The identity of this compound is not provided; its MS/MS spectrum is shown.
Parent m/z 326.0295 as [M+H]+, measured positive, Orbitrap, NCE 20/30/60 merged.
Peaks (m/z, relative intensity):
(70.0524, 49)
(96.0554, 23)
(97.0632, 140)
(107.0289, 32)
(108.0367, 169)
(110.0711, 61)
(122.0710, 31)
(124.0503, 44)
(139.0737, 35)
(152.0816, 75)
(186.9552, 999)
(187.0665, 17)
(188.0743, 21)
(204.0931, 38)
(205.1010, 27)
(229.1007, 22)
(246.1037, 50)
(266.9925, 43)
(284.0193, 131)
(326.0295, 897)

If [M+H]+ is correct, the neutral compound is 326.0295 - 1.0073 = 325.0222 Da.
Elemental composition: C13H13BrFN3O, -1.2 ppm, RDBE 8.
Fragments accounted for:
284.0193 C11H12BrFN3+, loss of ketene (C2H2O)
246.1037 C13H13FN3O+, loss of hydrogen bromide (BrH)
186.9552 C7H5BrF+, loss of C6H9N3O
152.0816 C7H10N3O+, loss of C6H4BrF
110.0711 C5H8N3+, loss of C8H6BrFO
108.0367 C7H5F+, loss of C6H9BrN3O
97.0632 C4H7N3+, loss of C9H7BrFO
Likely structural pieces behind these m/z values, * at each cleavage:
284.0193 *N(Cc1cc(F)ccc1Br)c1cnn(C)c1
246.1037 *c1ccc(F)cc1CN(C(C)=O)c1cnn(C)c1
186.9552 *Cc1cc(F)ccc1Br
152.0816 *CN(C(C)=O)c1cnn(C)c1
All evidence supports C13H13BrFN3O with the connectivity CC(=O)N(Cc1cc(F)ccc1Br)c1cnn(C)c1.
